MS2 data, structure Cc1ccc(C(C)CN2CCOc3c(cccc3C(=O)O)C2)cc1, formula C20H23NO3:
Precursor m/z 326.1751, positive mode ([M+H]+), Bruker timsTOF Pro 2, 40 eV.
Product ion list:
# mz	height	ion
133.1021	9.1	C10H13+
133.0295	8.3	C8H5O2+
105.0707	100.0	C8H9+
103.0550	2.1	C8H7+
79.0551	2.5	C6H7+
